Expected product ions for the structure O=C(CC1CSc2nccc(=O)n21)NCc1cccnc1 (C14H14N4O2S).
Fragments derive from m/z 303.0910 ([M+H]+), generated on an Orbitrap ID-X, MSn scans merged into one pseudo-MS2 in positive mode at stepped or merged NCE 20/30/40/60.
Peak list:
(65.039,0.16) (68.013,0.20)(C3H2NO+) (92.049,1.00)(C6H6N+) (108.044,0.64) (167.027,0.25)(C7H7N2OS+) (175.087,0.83)(C10H11N2O+)
(195.022,0.99)(C8H7N2O2S+) (303.091,0.68)(C14H15N4O2S+)
